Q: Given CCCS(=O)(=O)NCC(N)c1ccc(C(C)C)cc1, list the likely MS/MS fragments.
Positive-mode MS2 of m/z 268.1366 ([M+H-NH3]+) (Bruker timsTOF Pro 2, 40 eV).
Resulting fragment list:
mz:91.0553 int:331 C7H7+
mz:103.0553 int:315 C8H7+
mz:117.0579 int:97 C8H7N+
mz:118.0660 int:999 C8H8N+
mz:120.0818 int:982 C8H10N+
mz:129.0716 int:88 C10H9+
mz:146.0973 int:313 C10H12N+
mz:162.1282 int:92 C11H16N+
Ion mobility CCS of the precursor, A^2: 176.6
